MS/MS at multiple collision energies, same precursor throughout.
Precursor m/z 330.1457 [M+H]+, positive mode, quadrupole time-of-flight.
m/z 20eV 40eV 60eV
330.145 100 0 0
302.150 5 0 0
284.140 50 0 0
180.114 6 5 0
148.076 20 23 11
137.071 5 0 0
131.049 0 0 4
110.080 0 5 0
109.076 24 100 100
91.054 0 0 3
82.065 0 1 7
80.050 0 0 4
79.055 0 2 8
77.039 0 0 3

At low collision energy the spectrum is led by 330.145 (C17H20N3O4+); at high energy, 109.076 (C6H9N2+) takes over.
1. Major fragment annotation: 284.140 C16H18N3O2+, 148.076 C9H10NO+, 109.076 C6H9N2+
2. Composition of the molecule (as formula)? C17H19N3O4
3. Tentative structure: Cc1cc(C)n(CC(=O)N2CCOc3ccccc3C2C(=O)O)n1
4. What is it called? 4-[2-(3,5-dimethyl-1H-pyrazol-1-yl)acetyl]-2,3,4,5-tetrahydro-1,4-benzoxazepine-5-carboxylic acid
